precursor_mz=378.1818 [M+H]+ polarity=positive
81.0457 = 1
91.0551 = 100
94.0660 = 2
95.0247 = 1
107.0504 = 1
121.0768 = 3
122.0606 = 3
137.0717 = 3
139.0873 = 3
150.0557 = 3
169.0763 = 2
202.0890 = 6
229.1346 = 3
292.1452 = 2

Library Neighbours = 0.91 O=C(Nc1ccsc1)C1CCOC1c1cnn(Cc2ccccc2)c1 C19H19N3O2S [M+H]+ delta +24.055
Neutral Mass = 377.1739
Formula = C22H23N3O3
Fragments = 202.0890 C12H12NO2+, 139.0873 C7H11N2O+, 137.0717 C7H9N2O+, 121.0768 C7H9N2+, 91.0551 C7H7+
Diagnostic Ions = 91.0551 = benzyl/tropylium
Smiles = Cc1ccc(NC(=O)C2CCOC2c2cnn(Cc3ccccc3)c2)c(O)c1
Instrument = Bruker timsTOF Pro 2
Collision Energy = 40 eV
Ccs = 201.7
